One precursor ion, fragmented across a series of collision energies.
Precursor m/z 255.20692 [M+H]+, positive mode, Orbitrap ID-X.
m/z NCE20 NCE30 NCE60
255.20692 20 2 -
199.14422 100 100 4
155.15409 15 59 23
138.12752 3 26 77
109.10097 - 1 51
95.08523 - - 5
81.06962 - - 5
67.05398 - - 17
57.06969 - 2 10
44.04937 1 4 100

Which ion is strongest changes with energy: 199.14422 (C10H19N2O2+) at the low end, 44.04937 (C2H6N+) at the high end.
Peak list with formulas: 199.14422 C10H19N2O2+, 155.15409 C9H19N2+, 138.12752 C9H16N+, 109.10097 C8H13+, 67.05398 C5H7+, 57.06969 C4H9+, 44.04937 C2H6N+. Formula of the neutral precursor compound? C14H26N2O2. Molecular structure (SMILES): CC(C)(C)OC(=O)NC1CCCC12CCNCC2.
